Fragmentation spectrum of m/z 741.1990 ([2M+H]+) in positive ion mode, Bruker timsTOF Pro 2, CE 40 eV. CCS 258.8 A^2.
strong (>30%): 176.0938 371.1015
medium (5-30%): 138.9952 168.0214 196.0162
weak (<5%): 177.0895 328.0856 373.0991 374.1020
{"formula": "C17H15ClN6O2", "fragments": "371.1015 C17H16ClN6O2+; 176.0938 C8H10N5+; 138.9952 C7H4ClO+", "smiles": "Cn1nnnc1-c1cccc(NC(=O)CNC(=O)c2cccc(Cl)c2)c1", "name": "2-[(3-chlorophenyl)formamido]-N-[3-(1-methyl-1H-1,2,3,4-tetrazol-5-yl)phenyl]acetamide"}
